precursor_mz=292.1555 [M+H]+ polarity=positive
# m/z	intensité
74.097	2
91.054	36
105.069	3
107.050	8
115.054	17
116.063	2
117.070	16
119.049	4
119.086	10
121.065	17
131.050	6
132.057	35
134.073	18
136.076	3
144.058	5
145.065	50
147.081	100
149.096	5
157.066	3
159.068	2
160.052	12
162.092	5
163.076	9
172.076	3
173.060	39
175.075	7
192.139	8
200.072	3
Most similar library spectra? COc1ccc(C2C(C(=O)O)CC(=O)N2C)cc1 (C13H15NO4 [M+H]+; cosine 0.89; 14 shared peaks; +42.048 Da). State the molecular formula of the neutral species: C16H21NO4. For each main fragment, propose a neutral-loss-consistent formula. 173.060 C11H9O2+, 147.081 C10H11O+, 145.065 C10H9O+. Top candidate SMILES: CCCCN1C(=O)CC(C(=O)O)C1c1ccc(OC)cc1. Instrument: Bruker timsTOF Pro 2. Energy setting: 40 eV.
